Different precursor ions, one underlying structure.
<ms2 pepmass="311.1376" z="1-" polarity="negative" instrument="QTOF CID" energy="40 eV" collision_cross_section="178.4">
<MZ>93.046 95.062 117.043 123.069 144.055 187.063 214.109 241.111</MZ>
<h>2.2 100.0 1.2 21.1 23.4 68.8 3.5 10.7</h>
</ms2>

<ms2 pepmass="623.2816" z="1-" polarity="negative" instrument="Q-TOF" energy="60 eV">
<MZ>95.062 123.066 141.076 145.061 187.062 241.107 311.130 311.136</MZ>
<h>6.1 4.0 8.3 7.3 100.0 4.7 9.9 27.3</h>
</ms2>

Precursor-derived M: 312.1449 from 311.1376 as [M-H]-; 312.1444 from 623.2816 as [2M-H]-.
{"formula": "C14H16N8O", "fragments": "from the [M-H]- precursor, 241.111 C13H13N4O-; 187.063 C9H7N4O-; 123.069 C5H7N4-; 95.062 C5H7N2-", "smiles": "[nH]1nnnc1C(CCC)NC(=O)c1cccc(-n2cccn2)n1"}
